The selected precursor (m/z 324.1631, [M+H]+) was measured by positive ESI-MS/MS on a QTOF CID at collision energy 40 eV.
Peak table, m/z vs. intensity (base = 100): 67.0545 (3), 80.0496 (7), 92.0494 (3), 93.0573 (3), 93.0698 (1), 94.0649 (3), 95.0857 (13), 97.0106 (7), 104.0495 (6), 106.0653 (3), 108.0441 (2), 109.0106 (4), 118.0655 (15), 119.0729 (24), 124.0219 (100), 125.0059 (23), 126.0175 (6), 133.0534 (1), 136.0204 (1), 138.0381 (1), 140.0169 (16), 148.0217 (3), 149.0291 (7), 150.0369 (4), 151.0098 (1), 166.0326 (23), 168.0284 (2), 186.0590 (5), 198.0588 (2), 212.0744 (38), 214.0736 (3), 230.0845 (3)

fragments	212.0744 C10H14NO2S+, 166.0326 C8H8NOS+, 140.0169 C6H6NOS+, 125.0059 C6H5OS+, 124.0219 C6H6NS+, 119.0729 C8H9N+, 118.0655 C8H8N+, 95.0857 C7H11+
formula	C17H25NO3S
rdbe	6
smiles	CCS(=O)(=O)c1ccccc1N1CCOCC2(CCCC2)C1
name	10-[2-(ethanesulfonyl)phenyl]-7-oxa-10-azaspiro[4.6]undecane
